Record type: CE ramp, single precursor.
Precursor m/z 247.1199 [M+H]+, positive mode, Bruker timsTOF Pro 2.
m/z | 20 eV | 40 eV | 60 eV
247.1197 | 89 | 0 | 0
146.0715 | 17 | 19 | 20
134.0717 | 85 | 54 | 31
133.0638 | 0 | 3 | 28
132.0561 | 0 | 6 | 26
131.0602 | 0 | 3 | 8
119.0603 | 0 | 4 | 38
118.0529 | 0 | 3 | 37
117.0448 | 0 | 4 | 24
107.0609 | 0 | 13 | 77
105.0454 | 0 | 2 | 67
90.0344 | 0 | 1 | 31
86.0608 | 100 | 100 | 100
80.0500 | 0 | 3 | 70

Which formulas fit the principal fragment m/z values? 146.0715 C8H8N3+; 134.0717 C7H8N3+; 132.0561 C7H6N3+; 119.0603 C7H7N2+; 118.0529 C7H6N2+; 117.0448 C7H5N2+; 86.0608 C4H8NO+; 80.0500 C5H6N+. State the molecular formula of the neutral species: C12H14N4O2. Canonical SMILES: O=C(Nc1ccc2[nH]ncc2c1)C1CNCCO1.
